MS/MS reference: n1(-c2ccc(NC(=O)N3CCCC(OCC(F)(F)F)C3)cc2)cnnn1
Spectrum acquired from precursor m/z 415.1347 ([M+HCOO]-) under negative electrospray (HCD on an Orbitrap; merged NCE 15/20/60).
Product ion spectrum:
1) 41.0155 = 3
2) 68.9952 = 20 <CF3->
3) 99.0058 = 5 <C2H2F3O->
4) 130.0405 = 6 <C7H4N3->
5) 131.0245 = 9 <C7H3N2O->
6) 131.0482 = 5
7) 158.0353 = 100
8) 241.1087 = 6
9) 269.1147 = 21 <C13H13N6O->
10) 321.1160 = 3
11) 341.1222 = 15
12) 369.1285 = 93 <C15H16F3N6O2->
